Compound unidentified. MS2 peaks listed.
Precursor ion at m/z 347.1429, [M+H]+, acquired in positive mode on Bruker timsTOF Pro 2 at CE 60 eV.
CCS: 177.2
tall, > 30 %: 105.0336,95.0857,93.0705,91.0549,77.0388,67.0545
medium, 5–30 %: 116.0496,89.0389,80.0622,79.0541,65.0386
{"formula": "C18H22N2O3S", "smiles": "Cc1nc(S(=O)(=O)N(C)C(C2CC2)C2CC2)c(-c2ccccc2)o1"}
